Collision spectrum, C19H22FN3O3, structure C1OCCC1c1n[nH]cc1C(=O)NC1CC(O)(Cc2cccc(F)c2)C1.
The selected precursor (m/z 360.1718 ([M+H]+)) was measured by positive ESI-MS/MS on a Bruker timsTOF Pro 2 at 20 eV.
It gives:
      No.   Ion m/z   rel_int annotation
---------------------------------------
        1   165.067     1.000
        2   360.172     0.738 C19H23FN3O3+
        3   342.162     0.692 C19H21FN3O2+
        4   119.061     0.168
        5   182.093     0.102
        6   161.077     0.063  C11H10F+
        7   178.103     0.043 C11H13FN+
        8   147.056     0.037
        9   137.072     0.034  C7H9N2O+
       10   325.135     0.024 C19H18FN2O2+
       11   196.113     0.023 C11H15FNO+
CCS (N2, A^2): 189.5
